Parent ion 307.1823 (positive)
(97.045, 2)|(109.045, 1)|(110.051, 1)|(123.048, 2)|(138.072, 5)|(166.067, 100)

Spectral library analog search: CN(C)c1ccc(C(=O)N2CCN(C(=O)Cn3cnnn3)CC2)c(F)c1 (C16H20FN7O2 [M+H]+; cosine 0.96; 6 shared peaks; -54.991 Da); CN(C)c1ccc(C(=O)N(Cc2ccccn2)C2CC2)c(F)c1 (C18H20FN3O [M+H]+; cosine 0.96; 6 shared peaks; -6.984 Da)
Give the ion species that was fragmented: [M+H]+
Neutral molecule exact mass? 306.1744
Possible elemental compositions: C19H27ClO (-0.1 ppm), C18H27O2P (+0.5 ppm), C17H23FN2O2 (+2.2 ppm), C12H23F5N2O (+6.4 ppm); 17 CHNOPSFCl formulas within 10 ppm
Assigned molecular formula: C17H23FN2O2
Give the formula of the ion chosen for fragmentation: C17H24FN2O2+
Identify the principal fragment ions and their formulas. 166.067 C9H9FNO+; 138.072 C8H9FN+
Resolved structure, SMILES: CN(C)c1ccc(C(=O)NC2C3CCC(C3)C2CO)c(F)c1
Which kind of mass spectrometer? Bruker timsTOF Pro 2
Which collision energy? 40 eV
CCS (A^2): 172.5
